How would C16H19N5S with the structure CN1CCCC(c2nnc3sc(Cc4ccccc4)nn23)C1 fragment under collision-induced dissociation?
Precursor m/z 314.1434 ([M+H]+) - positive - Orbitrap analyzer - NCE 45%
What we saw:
42.0339 / 2% = C2H4N+
44.0494 / 4% = C2H6N+
58.0650 / 100% = C3H8N+
70.0650 / 4% = C4H8N+
84.0806 / 90% = C5H10N+
91.0541 / 83% = C7H7+
96.0805 / 7% = C6H10N+
97.0886 / 2% = C6H11N+
98.0962 / 19% = C6H12N+
123.0915 / 4%
125.1071 / 10%
159.0915 / 3%
243.0699 / 16% = C12H11N4S+
269.0857 / 18% = C14H13N4S+
271.1013 / 22% = C14H15N4S+
283.1014 / 31% = C15H15N4S+
312.1279 / 14%
314.1435 / 81% = C16H20N5S+
